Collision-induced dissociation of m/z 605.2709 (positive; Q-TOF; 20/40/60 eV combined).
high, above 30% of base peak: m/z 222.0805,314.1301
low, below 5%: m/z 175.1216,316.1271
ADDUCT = [2M+Na]+
FORMULA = C15H21N3OS
SMILES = CC(C)c1cnc(S(=O)Cc2ccccn2)n1C(C)C
